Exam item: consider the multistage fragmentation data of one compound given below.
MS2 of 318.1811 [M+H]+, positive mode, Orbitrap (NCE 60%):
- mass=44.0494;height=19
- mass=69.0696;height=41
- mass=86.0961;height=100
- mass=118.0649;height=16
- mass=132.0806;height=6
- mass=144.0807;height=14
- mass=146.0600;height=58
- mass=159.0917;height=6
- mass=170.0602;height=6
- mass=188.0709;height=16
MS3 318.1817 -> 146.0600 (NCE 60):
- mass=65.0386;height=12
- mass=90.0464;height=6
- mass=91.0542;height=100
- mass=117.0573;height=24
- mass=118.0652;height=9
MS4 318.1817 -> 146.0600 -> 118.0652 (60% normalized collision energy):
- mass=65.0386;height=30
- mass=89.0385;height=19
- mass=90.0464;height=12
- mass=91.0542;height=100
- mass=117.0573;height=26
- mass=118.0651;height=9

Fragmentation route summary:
C17H24N3O3+ -(C8H16N2O2)-> C9H8NO+ -(CO)-> C8H8N+
FORMULA	C17H23N3O3
NAME	isoleucyltryptophan
SMILES	c1ccc2[nH]cc(CC(NC(=O)C(N)C(C)CC)C(=O)O)c2c1
